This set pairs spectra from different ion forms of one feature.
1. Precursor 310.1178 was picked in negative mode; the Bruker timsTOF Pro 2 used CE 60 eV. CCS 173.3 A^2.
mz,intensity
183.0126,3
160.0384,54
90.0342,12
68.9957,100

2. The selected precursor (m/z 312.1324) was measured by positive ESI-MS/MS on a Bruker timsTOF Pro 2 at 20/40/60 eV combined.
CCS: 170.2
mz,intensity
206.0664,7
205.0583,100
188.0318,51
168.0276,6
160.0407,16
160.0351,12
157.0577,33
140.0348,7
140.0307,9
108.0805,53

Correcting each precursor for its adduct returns 311.1251 from 310.1178 as [M-H]-, 311.1251 from 312.1324 as [M+H]+.
- Chemical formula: C15H16F3N3O
- Assigned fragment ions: from the [M-H]- precursor, 160.0384 C7H5F3N-, 90.0342 C6H4N-, 68.9957 CF3-
- SMILES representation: Cc1nc(C(F)(F)F)ccc1C(=O)NCc1ccc(C)n1C
